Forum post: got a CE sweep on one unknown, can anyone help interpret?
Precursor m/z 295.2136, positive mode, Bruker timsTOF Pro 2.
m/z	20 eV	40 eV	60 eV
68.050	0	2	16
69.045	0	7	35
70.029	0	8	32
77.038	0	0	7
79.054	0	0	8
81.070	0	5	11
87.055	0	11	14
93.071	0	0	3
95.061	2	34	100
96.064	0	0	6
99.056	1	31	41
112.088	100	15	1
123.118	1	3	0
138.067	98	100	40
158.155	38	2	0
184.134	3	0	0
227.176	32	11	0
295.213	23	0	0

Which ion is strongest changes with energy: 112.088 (C5H10N3+) at the low end, 95.061 (C5H7N2+) at the high end.
ADDUCT	[M+H]+
FRAGMENTS	227.176 C12H23N2O2+, 158.155 C9H20NO+, 138.067 C6H8N3O+, 112.088 C5H10N3+, 99.056 C4H7N2O+, 95.061 C5H7N2+, 87.055 C3H7N2O+, 81.070 C6H9+
FORMULA	C15H26N4O2
SMILES	CC(C)(C)C1OCCC1CNC(=O)NCCn1cccn1
